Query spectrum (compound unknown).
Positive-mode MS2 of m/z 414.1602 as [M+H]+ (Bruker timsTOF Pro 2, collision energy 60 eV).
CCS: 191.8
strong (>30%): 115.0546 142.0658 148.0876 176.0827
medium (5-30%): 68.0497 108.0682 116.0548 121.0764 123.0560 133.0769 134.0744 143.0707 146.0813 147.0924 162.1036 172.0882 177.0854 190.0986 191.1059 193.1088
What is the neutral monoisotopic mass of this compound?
413.1522
Precursor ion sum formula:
C20H24N5O3S+
Top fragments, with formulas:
176.0827 C9H10N3O+; 148.0876 C8H10N3+; 142.0658 C10H8N+
Determine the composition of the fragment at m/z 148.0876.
C8H10N3+
What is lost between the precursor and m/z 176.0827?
C11H14N2O2S
What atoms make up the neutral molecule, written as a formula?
C20H23N5O3S
What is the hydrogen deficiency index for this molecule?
12
Substructures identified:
amide; sulfonamide; benzene ring; pyridine; piperidine; pyrazole
Structural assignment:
Cc1cnc2c(S(=O)(=O)N3CCCC(c4nn(C)cc4C(N)=O)C3)cccc2c1
